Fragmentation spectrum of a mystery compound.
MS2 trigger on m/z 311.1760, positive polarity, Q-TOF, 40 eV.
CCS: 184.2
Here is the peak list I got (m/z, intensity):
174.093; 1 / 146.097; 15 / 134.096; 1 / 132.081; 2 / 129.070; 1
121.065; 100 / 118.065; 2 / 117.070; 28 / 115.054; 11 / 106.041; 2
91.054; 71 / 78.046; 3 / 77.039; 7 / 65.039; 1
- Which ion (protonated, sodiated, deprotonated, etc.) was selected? [M+H]+
- Exact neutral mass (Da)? 310.1681
- Which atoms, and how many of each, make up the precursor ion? C19H23N2O2+
- Identify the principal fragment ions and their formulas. 146.097 C10H12N+, 121.065 C8H9O+, 117.070 C9H9+, 115.054 C9H7+, 91.054 C7H7+
- Label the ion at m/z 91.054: C7H7+
- Loss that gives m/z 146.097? C9H11NO2
- Substructure-indicative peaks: 91.054 = benzyl/tropylium, 77.039 = phenyl
- What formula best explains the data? C19H22N2O2
- how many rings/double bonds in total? 10
- What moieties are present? amide, methoxy, secondary amine, benzene ring
- Structure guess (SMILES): COc1cccc(CNC(=O)CNC2(c3ccccc3)CC2)c1
- Proposed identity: N-[(3-methoxyphenyl)methyl]-2-[(1-phenylcyclopropyl)amino]acetamide
